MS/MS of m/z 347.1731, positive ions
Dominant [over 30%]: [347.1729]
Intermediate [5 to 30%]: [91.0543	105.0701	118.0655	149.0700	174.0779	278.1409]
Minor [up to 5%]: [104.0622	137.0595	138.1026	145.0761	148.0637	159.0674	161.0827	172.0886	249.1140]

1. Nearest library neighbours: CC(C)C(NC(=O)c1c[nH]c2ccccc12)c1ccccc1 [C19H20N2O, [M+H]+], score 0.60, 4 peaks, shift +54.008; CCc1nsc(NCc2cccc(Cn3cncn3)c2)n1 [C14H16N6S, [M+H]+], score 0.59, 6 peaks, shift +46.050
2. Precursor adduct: [M+H]+
3. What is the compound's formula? C18H18N8
4. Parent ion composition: C18H19N8+
5. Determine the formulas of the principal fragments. 118.0655 C8H8N+; 105.0701 C8H9+; 91.0543 C7H7+
6. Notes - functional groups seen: benzene ring
7. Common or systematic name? 3-cyclopropyl-N-({4-[(1H-1,2,4-triazol-1-yl)methyl]phenyl}methyl)-[1,2,4]triazolo[4,3-b]pyridazin-6-amine
8. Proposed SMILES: c1(NCc2ccc(Cn3cncn3)cc2)ccc2nnc(C3CC3)n2n1
9. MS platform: Bruker timsTOF Pro 2
10. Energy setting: 20/40/60 eV combined
11. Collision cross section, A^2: 182.4
